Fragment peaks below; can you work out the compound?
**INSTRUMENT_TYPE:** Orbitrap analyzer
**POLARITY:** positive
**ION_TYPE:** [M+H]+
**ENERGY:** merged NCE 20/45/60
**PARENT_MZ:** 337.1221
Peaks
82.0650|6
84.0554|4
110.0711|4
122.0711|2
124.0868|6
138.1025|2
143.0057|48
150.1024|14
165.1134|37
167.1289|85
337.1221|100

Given [M+H]+, one obtains M = 337.1221 - 1.0073 = 336.1148 Da.
Mass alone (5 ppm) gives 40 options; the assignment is C16H18ClFN4O, error -1.5 ppm, RDBE 9.
Formulas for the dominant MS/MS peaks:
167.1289 C8H15N4+, loss of C8H4ClFO
165.1134 C8H13N4+, loss of C8H6ClFO
150.1024 C8H12N3+, loss of C8H7ClFNO
143.0057 C7H5ClF+, loss of C9H14N4O
124.0868 C6H10N3+, loss of C10H9ClFNO
110.0711 C5H8N3+, loss of C11H11ClFNO
84.0554 C3H6N3+, loss of C13H13ClFNO
82.0650 C5H8N+, loss of C11H11ClFN3O
Portions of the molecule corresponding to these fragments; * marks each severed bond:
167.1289 *N1CCC(c2n[nH]c(C)n2)CC1
165.1134 *N1CCC(c2n[nH]c(C)n2)CC1
150.1024 *CCC(CC*)c1n[nH]c(C)n1
143.0057 *Cc1c(F)cccc1Cl
Name: 2-(2-CHLORO-6-FLUOROPHENYL)-1-[4-(5-METHYL-4H-1,2,4-TRIAZOL-3-YL)PIPERIDIN-1-YL]ETHAN-1-ONE; Formula: C16H18ClFN4O; SMILES: Cc1nc(C2CCN(C(=O)Cc3c(F)cccc3Cl)CC2)n[nH]1
